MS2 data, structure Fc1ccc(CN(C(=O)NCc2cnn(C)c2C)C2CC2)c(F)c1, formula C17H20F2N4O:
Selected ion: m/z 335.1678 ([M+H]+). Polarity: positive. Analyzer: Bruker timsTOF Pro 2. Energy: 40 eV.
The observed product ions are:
MZ	intensity	annotation
97.0765	18	C5H9N2+
109.0766	100	C6H9N2+
127.0358	28	C7H5F2+
152.0822	64	C7H10N3O+
Ion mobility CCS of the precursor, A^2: 178.9
